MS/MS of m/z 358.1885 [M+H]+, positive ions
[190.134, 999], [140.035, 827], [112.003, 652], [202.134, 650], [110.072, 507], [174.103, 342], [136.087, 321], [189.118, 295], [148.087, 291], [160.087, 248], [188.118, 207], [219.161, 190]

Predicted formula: C18H23N5O3. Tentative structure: CCOc1cc(C(=O)N2CC(c3nc(C4CC4)n[nH]3)C(C3CC3)C2)on1. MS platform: Bruker timsTOF Pro 2. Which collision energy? 40 eV. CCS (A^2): 190.1.
